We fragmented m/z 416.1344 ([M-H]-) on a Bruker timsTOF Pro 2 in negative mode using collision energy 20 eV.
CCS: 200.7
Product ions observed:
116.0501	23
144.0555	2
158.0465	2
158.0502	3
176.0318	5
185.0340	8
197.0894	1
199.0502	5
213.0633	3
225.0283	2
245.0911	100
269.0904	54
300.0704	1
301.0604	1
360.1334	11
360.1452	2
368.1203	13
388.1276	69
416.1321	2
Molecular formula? C20H18F3N5O2. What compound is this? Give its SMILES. O=C(Nc1cc(C(F)(F)F)ccc1N1CCOCC1)c1cn(-c2ccccc2)nn1.
